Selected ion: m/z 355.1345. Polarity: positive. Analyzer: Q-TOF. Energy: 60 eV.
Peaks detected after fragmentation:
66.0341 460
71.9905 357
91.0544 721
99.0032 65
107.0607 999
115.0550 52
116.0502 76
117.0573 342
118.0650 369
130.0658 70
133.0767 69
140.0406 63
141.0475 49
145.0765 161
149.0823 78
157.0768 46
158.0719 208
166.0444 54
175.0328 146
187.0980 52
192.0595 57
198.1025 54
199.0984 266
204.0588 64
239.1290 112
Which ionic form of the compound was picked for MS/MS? [M+H]+
Monoisotopic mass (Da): 354.1263
Ion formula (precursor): C17H19N6OS+
What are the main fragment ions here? 199.0984 C11H11N4+; 107.0607 C6H7N2+; 91.0544 C7H7+
Can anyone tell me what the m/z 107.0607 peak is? C6H7N2+
Fragment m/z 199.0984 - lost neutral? C6H8N2OS
Candidate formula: C17H18N6OS
Detected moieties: amide; benzene ring; pyrimidine
2D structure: Cc1cccc(-c2nnc(Sc3cc(C)nc(C)n3)n2CC(N)=O)c1
Name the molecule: 2-{3-[(2,6-dimethylpyrimidin-4-yl)sulfanyl]-5-(3-methylphenyl)-4H-1,2,4-triazol-4-yl}acetamide
